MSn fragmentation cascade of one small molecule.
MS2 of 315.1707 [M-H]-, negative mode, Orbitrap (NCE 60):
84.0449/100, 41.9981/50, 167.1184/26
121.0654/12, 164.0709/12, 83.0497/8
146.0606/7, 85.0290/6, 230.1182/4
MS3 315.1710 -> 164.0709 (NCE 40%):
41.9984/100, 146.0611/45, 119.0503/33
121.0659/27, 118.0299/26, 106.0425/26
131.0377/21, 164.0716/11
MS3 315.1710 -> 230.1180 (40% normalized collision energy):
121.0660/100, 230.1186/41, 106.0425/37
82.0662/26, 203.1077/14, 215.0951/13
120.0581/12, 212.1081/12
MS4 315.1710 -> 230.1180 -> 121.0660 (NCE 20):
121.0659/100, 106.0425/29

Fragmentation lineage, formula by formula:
C18H23N2O3- -(C9H13NO)-> C9H10NO2-
C18H23N2O3- -(C4H7NO)-> C14H16NO2- -(C6H7NO)-> C8H9O-
FORMULA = C18H24N2O3
SMILES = CCc1ccc(O)c(C(=O)N2CCC(NC(=O)C3CC3)CC2)c1
NAME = N-[1-(5-ethyl-2-hydroxybenzoyl)piperidin-4-yl]cyclopropanecarboxamide
